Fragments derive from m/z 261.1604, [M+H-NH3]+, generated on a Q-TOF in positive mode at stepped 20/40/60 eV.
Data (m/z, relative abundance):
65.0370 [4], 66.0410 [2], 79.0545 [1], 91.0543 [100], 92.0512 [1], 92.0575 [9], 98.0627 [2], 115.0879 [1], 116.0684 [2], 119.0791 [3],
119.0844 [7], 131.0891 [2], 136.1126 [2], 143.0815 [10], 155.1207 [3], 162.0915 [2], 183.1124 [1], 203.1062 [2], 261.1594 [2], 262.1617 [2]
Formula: C15H23N3O2
Smiles: CC(CNC(=O)C(NC(N)=O)C(C)C)c1ccccc1
Name: 2-(carbamoylamino)-3-methyl-N-(2-phenylpropyl)butanamide
